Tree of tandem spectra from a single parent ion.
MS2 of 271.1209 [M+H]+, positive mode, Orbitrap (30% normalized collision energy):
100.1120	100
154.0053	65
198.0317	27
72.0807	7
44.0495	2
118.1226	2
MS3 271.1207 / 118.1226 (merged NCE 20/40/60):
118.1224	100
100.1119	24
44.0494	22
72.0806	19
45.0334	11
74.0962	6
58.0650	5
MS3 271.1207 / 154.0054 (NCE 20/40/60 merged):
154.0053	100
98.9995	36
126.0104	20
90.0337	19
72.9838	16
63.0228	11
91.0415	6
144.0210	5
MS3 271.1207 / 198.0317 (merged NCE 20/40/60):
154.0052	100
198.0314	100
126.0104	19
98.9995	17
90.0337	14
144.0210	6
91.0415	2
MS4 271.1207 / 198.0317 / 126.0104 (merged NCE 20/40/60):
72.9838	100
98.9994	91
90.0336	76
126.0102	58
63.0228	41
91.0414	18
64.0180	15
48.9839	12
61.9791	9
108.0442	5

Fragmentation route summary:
C13H20ClN2O2+, minus C7H4ClNO gives C6H16NO+
C13H20ClN2O2+, minus C6H15NO gives C7H5ClNO+
C13H20ClN2O2+, minus C4H11N gives C9H9ClNO2+, minus C3H4O2 gives C6H5ClN+
1. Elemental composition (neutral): C13H19ClN2O2
2. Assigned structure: CCN(CC)CCOC(=O)c1ccc(N)cc1Cl
3. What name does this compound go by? Chloroprocaine
